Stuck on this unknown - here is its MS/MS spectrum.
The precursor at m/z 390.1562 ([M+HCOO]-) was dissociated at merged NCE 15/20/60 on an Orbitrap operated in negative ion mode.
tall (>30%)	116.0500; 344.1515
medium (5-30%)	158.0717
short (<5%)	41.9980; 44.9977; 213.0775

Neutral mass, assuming [M+HCOO]-: 390.1562 - 44.9982 = 345.1580 Da.
Candidates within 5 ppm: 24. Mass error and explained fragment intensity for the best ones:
C16H24FNO6 -2.2 ppm, 96%
C20H19N5O -2.8 ppm, 100%
C12H21ClFN9 -3.6 ppm, 100%
C17H28FNOS2 -4.7 ppm, 96%
Tied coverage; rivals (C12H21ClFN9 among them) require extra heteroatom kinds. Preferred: C20H19N5O, -2.8 ppm, RDBE 14.
Fragment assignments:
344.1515 C20H18N5O-, loss of formic acid from the adduct (CH2O2)
158.0717 C9H8N3-, loss of C12H12N2O3
116.0500 C8H6N-, loss of C13H14N4O3
Substructures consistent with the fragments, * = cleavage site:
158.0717 *c1ccc(-c2ccnn2C)nc1
116.0500 *n1ccc2ccccc21
Spectrum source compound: Cn1nccc1-c1ccc(CNC(=O)Cn2ccc3ccccc32)cn1, C20H19N5O.
